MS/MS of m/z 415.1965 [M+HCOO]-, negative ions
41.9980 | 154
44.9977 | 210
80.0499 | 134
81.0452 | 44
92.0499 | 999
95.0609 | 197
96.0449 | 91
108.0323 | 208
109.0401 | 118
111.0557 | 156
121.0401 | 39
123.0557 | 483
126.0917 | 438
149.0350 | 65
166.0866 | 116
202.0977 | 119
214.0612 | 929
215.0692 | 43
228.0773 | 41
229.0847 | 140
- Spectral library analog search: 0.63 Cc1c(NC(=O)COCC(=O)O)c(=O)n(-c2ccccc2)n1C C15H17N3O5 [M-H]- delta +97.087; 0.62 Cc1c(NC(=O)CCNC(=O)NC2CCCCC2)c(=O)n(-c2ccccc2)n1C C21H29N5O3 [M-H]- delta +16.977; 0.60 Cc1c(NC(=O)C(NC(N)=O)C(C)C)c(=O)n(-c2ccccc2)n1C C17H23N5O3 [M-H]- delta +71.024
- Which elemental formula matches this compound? C20H26N4O3
- MS2 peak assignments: 214.0612 C11H8N3O2-; 123.0557 C6H7N2O-; 92.0499 C6H6N-
- Groups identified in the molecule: amide, benzene ring, pyrazole
- SMILES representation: Cc1c(NC(=O)CNC(=O)C2CCCCC2)c(=O)n(-c2ccccc2)n1C
- MS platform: Orbitrap ID-X
- Collision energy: NCE 60%
